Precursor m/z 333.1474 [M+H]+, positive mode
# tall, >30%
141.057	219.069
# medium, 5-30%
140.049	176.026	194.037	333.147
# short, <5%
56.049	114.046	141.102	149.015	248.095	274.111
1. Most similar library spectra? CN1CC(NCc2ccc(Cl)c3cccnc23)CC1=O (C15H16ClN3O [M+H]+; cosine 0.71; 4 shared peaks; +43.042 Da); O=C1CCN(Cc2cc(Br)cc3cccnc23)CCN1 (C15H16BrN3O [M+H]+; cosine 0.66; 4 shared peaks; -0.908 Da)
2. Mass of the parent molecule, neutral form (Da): 332.1404
3. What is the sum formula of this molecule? C17H21ClN4O
4. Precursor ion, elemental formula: C17H22ClN4O+
5. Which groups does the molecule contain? amide; tertiary amine; benzene ring; pyridine; piperazine; aryl chloride
6. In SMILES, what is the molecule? CNC(=O)CN1CCN(c2ccc3ccc(Cl)c(C)c3n2)CC1
7. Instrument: Orbitrap ID-X, MSn scans merged into one pseudo-MS2
8. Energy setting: stepped or merged NCE 20/30/40/60
